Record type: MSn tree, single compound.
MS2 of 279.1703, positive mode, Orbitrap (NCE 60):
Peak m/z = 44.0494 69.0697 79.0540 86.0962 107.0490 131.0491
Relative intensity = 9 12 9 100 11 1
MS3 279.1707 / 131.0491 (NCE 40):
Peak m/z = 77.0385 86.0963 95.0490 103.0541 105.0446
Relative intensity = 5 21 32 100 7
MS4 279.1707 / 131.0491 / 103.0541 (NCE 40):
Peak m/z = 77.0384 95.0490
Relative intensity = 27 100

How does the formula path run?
C15H23N2O3+, minus C6H16N2O2 gives C9H7O+, minus CO gives C8H7+
{"adduct": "[M+H]+", "formula": "C15H22N2O3", "smiles": "c1ccc(C(CC(=O)O)NC(=O)C(N)(CC)CC)cc1", "name": "3-(2-amino-2-ethylbutanamido)-3-phenylpropanoic acid"}
